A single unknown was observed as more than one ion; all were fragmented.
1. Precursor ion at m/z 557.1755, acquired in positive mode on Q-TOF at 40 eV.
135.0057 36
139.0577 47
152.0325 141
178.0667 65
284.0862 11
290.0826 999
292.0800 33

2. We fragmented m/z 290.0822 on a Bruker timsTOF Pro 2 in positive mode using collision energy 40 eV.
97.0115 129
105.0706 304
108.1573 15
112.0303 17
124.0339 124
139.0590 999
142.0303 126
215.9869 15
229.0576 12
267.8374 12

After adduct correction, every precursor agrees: 267.0931 from 557.1755 as [2M+Na]+; 267.0930 from 290.0822 as [M+Na]+.
FORMULA: C13H17NO3S
FRAGMENTS: from the [M+Na]+ precursor, 139.0590 C8H11S+; 124.0339 C7H8S+; 97.0115 C5H5S+
SMILES: Cc1cc(C(C)NC(=O)C2CC2C(=O)O)c(C)s1
